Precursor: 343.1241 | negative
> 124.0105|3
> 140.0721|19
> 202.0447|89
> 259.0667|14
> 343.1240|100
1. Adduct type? [M-H]-
2. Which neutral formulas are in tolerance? C9H22ClFN8OS (+1.1 ppm), C17H20N4O2S (+2.0 ppm), C14H18F2N4O4 (+5.1 ppm); 73 CHNOPSFCl formulas within 10 ppm
3. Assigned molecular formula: C17H20N4O2S
4. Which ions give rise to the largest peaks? 259.0667 C12H11N4OS-; 202.0447 C10H8N3S-; 140.0721 C7H10NO2-
5. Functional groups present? amide; pyridine
6. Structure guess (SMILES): CCC(C)C(=O)NCC(=O)Nc1ccnc(Sc2ccccn2)c1
7. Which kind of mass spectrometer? Bruker timsTOF Pro 2
8. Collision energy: 20 eV
9. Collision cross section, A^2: 192.9
